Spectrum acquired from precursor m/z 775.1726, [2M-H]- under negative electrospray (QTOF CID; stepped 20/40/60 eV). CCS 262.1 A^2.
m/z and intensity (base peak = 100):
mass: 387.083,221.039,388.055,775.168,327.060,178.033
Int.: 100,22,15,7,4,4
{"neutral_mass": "388.0893", "formula": "C19H17FN2O4S", "smiles": "CC1Sc2ccc(C(=O)NC(CC(=O)O)c3ccc(F)cc3)cc2NC1=O", "name": "3-(4-fluorophenyl)-3-[(2-methyl-3-oxo-3,4-dihydro-2H-1,4-benzothiazin-6-yl)formamido]propanoic acid"}
